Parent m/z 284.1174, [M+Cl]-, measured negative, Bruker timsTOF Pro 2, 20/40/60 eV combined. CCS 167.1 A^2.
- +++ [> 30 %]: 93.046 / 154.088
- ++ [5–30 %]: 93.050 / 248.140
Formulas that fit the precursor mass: C13H19N3O2 (+1.1 ppm), C10H20FN3O3 (-3.5 ppm), C8H20ClN7 (+4.5 ppm), C11H24NO3P (-5.5 ppm), C12H24ClNO2 (-6.3 ppm)
Neutral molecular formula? C13H19N3O2
Product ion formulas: 248.140 C13H18N3O2-; 154.088 C8H12NO2-; 93.046 C5H5N2-
Molecular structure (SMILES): N(CC1(O)CCCCC1)C(=O)Nc1ccncc1
